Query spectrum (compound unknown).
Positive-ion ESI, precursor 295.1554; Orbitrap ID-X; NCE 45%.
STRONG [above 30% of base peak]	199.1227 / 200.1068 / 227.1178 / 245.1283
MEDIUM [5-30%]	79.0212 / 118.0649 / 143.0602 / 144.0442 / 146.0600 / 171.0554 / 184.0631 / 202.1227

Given [M+H-H2O]+, one obtains M = 295.1554 + 17.0033 = 312.1587 Da.
With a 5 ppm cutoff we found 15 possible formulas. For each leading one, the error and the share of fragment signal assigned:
C8H22FN8O2P -0.2 ppm, 77%
C17H20N4O2 +0.2 ppm, 78%
C9H22ClFN8O -0.7 ppm, 60%
C9H24N6O4S +2.3 ppm, 9%
C14H21FN4O3 -3.5 ppm, 62%
Given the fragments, C17H20N4O2 is the most plausible formula (+0.2 ppm; RDBE 10).
Explained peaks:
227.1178 C14H15N2O+, loss of C3H4N2
200.1068 C13H14NO+, loss of C4H5N3
199.1227 C13H15N2+, loss of C4H4N2O
184.0631 C11H8N2O+, loss of C6H11N2
171.0554 C10H7N2O+, loss of C7H12N2
Bond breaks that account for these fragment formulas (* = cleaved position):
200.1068 *COc1cccc2c1ccn2CC(C)C
Conclusion: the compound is CC(C)Cn1ccc2c(OCC(=O)Nc3ccn[nH]3)cccc21, formula C17H20N4O2.
